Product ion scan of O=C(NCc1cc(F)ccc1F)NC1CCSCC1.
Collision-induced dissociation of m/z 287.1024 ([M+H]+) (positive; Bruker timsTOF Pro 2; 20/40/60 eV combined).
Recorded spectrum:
(67.055 6%) C5H7+
(101.043 100%) C5H9S+
(107.030 3%)
(118.069 61%) C5H12NS+
(127.036 59%) C7H5F2+
(144.062 16%) C7H8F2N+
(187.068 5%) C8H9F2N2O+
